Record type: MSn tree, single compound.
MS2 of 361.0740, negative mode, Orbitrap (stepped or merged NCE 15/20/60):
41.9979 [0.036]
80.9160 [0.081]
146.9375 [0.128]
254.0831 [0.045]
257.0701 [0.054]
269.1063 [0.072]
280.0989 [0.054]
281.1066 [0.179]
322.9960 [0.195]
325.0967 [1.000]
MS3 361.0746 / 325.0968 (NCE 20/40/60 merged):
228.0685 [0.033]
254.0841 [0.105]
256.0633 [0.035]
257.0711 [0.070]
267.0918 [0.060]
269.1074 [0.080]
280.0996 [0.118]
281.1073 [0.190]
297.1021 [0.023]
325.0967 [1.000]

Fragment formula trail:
C21H14ClN2O2-, minus ClH gives C21H13N2O2-
Adduct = [M+Cl]-
Formula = C21H14N2O2
Smiles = N#Cc1c[nH]c2ccc(-c3ccc(-c4c(O)cccc4O)cc3)cc12
